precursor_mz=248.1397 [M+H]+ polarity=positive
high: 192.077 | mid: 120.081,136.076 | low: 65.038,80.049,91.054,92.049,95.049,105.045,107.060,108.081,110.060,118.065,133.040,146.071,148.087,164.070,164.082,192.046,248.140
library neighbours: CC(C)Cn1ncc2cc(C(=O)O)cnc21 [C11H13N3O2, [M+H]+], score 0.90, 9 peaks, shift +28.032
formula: C13H17N3O2
fragments: 192.077 C9H10N3O2+, 164.082 C8H10N3O+
neutral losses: C4H8 (butene) to 192.077
smiles: Cc1cc(C(=O)O)c2c(C)nn(C(C)(C)C)c2n1
instrument: Orbitrap ID-X
collision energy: merged NCE 15/20/30/60
